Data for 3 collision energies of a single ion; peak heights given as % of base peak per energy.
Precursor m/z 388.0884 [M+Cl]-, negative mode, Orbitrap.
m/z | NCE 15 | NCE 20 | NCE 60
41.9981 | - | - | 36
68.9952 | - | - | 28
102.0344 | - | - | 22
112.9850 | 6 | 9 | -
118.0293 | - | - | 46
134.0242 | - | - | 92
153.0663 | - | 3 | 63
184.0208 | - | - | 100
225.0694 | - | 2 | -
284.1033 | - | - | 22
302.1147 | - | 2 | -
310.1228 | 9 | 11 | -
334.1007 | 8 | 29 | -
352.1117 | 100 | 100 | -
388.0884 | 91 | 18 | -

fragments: 352.1117 C16H16F2N3O4-, 334.1007 C16H14F2N3O3-, 284.1033 C15H14N3O3-, 153.0663 C7H9N2O2-, 134.0242 C7H4NO2-, 118.0293 C7H4NO-, 102.0344 C7H4N-, 41.9981 CNO-
formula: C16H17F2N3O4
smiles: NC(=O)C1(NC(=O)CN2C(=O)C(F)(F)Oc3ccccc32)CCCC1
